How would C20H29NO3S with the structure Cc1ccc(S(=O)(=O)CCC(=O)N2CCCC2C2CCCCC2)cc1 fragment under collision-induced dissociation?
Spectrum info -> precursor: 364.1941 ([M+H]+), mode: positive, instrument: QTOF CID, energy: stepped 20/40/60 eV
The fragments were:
364.195	100	C20H30NO3S+
139.022	64	C7H7OS+
208.170	23	C13H22NO+
154.160	19	C10H20N+
211.043	11	C10H11O3S+
95.086	9	C7H11+
81.071	7	C6H9+
111.027	6	C6H7S+
91.055	3	C7H7+
137.133	2	C10H17+
77.039	2	C6H5+
228.069	2	C10H14NO3S+
